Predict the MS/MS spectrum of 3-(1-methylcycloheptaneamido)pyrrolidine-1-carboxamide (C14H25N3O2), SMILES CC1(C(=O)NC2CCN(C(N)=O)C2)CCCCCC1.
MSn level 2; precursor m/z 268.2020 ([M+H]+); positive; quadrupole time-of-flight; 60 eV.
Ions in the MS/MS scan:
69.0704 999 C5H9+
85.0400 889 C3H5N2O+
70.0655 448 C4H8N+
113.0710 81 C5H9N2O+
168.0874 73
68.0484 47 C4H6N+
69.0345 40 C4H5O+
96.0831 37
96.0454 34 C5H6NO+
110.0967 33 C7H12N+
83.0851 32 C6H11+
84.0459 28 C4H6NO+
194.0998 22
130.0605 21 C4H8N3O2+
139.0490 21 C6H7N2O2+
Collision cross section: 165.0
